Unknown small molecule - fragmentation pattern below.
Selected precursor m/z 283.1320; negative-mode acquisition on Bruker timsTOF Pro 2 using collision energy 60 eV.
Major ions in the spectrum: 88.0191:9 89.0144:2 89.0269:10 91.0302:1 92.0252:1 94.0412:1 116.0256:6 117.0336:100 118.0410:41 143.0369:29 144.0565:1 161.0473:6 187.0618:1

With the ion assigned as [M-H]-, the free molecule has mass 283.1320 + 1.0073 = 284.1393.
Mass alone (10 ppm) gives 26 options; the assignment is C14H16N6O, error +2.5 ppm, RDBE 10.
Annotated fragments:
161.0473 C7H5N4O-, loss of C7H10N2
143.0369 C7H3N4-, loss of C7H12N2O
118.0410 C6H4N3-, loss of C8H11N3O
116.0256 C6H2N3-, loss of C8H13N3O
89.0269 C6H3N-, loss of C8H12N5O
88.0191 C6H2N-, loss of C8H13N5O
Record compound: N-[1-(1-ethyl-1H-pyrazol-4-yl)ethyl]-1H-pyrazolo[3,4-b]pyridine-5-carboxamide [C14H16N6O] CCn1cc(C(C)NC(=O)c2cnc3[nH]ncc3c2)cn1
Stereo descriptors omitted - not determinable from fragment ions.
